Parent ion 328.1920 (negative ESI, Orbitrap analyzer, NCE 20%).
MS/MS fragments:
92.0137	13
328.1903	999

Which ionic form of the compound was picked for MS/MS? [M-H]-
Neutral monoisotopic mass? 329.1991
Formulas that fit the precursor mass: C20H27NO3 (+0.6 ppm), C13H27N7OS (-1.5 ppm), C15H27F4NO2 (+4.5 ppm); 12 CHNOPSFCl formulas within 5 ppm
Identify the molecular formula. C20H27NO3
Name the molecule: Trilostane
SMILES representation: CC12CCC3C(CCC45OC4C(O)=C(C#N)CC35C)C1CCC2O
